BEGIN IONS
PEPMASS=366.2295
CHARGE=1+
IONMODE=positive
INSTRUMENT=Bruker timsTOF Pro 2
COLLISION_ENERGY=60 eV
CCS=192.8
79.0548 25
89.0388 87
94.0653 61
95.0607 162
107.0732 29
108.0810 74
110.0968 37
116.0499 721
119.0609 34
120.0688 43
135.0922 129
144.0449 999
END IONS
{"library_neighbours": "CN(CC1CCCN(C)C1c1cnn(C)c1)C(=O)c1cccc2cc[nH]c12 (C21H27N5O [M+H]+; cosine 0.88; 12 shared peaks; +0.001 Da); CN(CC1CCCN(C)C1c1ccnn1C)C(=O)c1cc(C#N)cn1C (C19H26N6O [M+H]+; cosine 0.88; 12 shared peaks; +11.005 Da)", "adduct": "[M+H]+", "neutral_mass": "365.2216", "formula": "C21H27N5O", "fragments": "144.0449 C9H6NO+, 135.0922 C8H11N2+, 116.0499 C8H6N+, 108.0810 C7H10N+, 95.0607 C5H7N2+", "smiles": "C(C1CCCN(C)C1c1cnn(C)c1)N(C)C(=O)c1cc2ccccn2c1"}
